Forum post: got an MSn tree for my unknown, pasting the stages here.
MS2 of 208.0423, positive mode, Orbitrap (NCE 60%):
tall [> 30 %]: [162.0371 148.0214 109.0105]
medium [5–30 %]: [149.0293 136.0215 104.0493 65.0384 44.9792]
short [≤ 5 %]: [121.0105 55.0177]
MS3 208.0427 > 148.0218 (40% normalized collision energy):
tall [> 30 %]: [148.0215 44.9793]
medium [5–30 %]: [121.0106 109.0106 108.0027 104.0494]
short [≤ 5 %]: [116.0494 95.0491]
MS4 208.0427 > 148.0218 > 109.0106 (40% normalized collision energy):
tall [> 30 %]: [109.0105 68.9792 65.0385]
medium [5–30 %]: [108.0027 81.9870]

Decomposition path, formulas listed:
C10H10NO2S+ -(C2H4O2)-> C8H6NS+ -(C2HN)-> C6H5S+
{"adduct": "[M+H]+", "formula": "C10H9NO2S", "smiles": "O=C(O)CCc1nc2ccccc2s1"}
